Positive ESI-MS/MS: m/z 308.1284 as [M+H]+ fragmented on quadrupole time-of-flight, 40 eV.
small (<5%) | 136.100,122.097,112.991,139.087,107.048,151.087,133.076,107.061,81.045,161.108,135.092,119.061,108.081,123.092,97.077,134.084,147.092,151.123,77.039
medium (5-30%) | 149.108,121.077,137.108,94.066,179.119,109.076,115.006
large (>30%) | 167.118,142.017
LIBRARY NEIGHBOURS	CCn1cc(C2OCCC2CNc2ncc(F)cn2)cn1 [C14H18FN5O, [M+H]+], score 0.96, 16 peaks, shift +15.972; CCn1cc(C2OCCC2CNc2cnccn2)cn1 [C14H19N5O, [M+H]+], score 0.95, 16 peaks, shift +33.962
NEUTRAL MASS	307.1200
FORMULA	C14H18ClN5O
FRAGMENTS	167.118 C9H15N2O+, 149.108 C9H13N2+, 142.017 C5H5ClN3+, 137.108 C8H13N2+, 121.077 C7H9N2+
GROUPS	pyrazole, pyrimidine, aryl chloride
SMILES	CCn1cc(C2OCCC2CNc2ncc(Cl)cn2)cn1
